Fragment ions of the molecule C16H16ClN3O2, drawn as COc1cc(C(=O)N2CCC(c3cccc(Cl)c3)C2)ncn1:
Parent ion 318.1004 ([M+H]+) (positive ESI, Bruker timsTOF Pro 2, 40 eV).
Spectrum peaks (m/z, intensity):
Major (over 30%)	109.040	129.070	130.078	137.035	166.062
Moderate (5 to 30%)	82.029	115.055	125.016	127.054	128.062	165.047	180.058
Ion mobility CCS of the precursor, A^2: 176.4
